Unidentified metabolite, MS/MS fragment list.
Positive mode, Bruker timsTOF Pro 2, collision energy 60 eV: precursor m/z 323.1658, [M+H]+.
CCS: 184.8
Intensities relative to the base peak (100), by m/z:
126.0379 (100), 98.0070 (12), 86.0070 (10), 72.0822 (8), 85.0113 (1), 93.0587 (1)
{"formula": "C14H22N6OS", "name": "3-{1-[2-(dimethylamino)ethyl]-1H-pyrazol-4-yl}-1-[2-(1,3-thiazol-2-yl)propan-2-yl]urea", "smiles": "CN(C)CCn1cc(NC(=O)NC(C)(C)c2nccs2)cn1"}
